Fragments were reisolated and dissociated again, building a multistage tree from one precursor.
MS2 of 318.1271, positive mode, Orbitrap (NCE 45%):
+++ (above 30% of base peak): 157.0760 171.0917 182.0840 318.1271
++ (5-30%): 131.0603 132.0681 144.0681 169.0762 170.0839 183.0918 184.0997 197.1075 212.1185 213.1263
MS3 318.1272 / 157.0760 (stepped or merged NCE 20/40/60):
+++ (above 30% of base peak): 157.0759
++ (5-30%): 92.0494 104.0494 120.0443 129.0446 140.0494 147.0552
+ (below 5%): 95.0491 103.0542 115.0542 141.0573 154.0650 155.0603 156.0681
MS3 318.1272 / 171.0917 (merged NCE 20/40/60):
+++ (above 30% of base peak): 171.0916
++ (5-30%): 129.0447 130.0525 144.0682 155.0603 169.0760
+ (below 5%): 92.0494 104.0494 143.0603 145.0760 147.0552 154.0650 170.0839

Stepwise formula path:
C16H20N3O2S+, minus C6H11NO2S gives C10H9N2+
C16H20N3O2S+, minus C5H9NO2S gives C11H11N2+
{"adduct": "[M+H]+", "formula": "C16H19N3O2S", "smiles": "O=S(=O)(C1CC1)N1CCC(c2ccc3cccnc3n2)CC1", "name": "2-[1-(cyclopropanesulfonyl)piperidin-4-yl]-1,8-naphthyridine"}
